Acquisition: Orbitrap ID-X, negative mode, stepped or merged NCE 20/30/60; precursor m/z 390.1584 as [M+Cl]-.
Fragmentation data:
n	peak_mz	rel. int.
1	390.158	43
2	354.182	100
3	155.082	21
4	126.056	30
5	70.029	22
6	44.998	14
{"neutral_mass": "355.1896", "precursor_ion": "C20H25ClN3O3-", "fragments": "354.182 C20H24N3O3-; 155.082 C7H11N2O2-; 126.056 C6H8NO2-; 70.029 C3H4NO-", "neutral_losses": "ClH (hydrogen chloride) to 354.182", "formula": "C20H25N3O3", "rdbe": "10", "groups": "amide, lactam, benzene ring", "smiles": "CC1(C(=O)NC2CC(=O)N(C3CC3c3ccccc3)C2)CCC(=O)NC1"}
